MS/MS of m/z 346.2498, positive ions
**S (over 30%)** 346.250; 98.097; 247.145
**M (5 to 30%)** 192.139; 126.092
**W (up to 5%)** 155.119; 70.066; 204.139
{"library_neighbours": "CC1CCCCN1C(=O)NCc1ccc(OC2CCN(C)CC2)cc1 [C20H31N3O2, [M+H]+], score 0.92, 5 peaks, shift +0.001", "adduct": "[M+H]+", "formula": "C20H31N3O2", "fragments": "247.145 C14H19N2O2+; 192.139 C12H18NO+; 126.092 C7H12NO+; 98.097 C6H12N+", "rdbe": "7", "smiles": "CCC1CCN(C(=O)NCc2ccc(OC3CCN(C)CC3)cc2)C1", "name": "3-ethyl-N-({4-[(1-methylpiperidin-4-yl)oxy]phenyl}methyl)pyrrolidine-1-carboxamide", "instrument": "Bruker timsTOF Pro 2", "collision_energy": "20/40/60 eV combined", "ccs": "201.8"}
